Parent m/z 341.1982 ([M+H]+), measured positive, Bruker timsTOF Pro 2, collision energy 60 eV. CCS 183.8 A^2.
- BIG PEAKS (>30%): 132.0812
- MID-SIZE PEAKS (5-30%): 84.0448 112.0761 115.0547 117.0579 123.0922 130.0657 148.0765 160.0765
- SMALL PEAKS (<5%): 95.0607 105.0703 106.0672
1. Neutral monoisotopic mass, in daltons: 340.1899
2. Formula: C19H24N4O2
3. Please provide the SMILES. C1CC(=O)N(CCC(=O)NCCCn2cc(C)cn2)c2ccccc21
